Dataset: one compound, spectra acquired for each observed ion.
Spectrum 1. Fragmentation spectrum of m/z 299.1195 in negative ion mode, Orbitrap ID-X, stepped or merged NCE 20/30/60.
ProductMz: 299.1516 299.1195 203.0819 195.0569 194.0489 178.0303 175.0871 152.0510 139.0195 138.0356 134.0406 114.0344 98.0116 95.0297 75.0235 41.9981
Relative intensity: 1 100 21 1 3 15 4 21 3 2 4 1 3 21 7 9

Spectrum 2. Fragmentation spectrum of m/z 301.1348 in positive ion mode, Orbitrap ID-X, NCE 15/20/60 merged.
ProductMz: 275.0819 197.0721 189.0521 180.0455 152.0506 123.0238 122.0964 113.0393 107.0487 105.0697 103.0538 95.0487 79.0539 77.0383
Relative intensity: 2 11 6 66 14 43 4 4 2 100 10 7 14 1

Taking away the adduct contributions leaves 300.1268 from 299.1195 as [M-H]-; 300.1275 from 301.1348 as [M+H]+.
Question: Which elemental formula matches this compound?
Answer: C17H17FN2O2
Question: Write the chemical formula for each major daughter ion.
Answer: from the [M+H]+ precursor, 180.0455 C9H7FNO2+; 152.0506 C8H7FNO+; 123.0238 C7H4FO+; 105.0697 C8H9+; 79.0539 C6H7+
Question: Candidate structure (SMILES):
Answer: CC(NC(=O)CNC(=O)c1cccc(F)c1)c1ccccc1
